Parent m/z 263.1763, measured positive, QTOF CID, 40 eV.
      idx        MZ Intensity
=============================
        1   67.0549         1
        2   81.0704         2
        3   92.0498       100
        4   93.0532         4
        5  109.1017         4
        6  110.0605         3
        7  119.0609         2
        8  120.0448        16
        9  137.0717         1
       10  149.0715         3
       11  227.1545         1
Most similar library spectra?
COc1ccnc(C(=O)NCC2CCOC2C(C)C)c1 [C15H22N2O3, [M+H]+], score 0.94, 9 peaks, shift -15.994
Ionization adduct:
[M+H]+
Which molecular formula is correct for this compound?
C15H22N2O2
Formula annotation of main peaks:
120.0448 C7H6NO+, 109.1017 C8H13+, 92.0498 C6H6N+
Please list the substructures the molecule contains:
amide, alcohol, pyridine
Q: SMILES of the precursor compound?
Cc1cccc(C(=O)NCC(O)C2CCCCC2)n1
